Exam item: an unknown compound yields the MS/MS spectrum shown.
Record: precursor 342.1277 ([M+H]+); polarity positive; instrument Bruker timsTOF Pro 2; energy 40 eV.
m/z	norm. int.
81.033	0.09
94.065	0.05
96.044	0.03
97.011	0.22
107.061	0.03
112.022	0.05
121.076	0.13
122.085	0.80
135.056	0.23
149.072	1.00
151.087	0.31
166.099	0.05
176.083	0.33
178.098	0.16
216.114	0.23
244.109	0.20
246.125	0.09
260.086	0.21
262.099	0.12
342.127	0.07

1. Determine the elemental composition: C18H19N3O2S
2. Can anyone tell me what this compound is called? 6-(dimethylamino)-N-[(furan-2-yl)methyl]-N-[(thiophen-2-yl)methyl]pyridine-3-carboxamide
3. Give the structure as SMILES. CN(C)c1ccc(C(=O)N(Cc2ccco2)Cc2cccs2)cn1
